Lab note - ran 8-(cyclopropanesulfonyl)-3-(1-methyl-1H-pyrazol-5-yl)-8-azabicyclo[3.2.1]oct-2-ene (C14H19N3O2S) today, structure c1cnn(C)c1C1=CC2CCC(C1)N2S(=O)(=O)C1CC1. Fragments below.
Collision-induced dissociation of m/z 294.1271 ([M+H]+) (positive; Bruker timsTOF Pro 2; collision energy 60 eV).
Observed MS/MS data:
big peaks (>30%): 131.0637,147.0921 [C9H11N2+],160.0874 [C9H10N3+],174.1030 [C10H12N3+]
mid-size peaks (5-30%): 81.0452 [C4H5N2+],106.0655 [C7H8N+],117.0578 [C8H7N+],119.0605 [C7H7N2+],132.0706,133.0637,133.0764 [C8H9N2+],161.1077 [C10H13N2+]
Collision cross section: 166.4
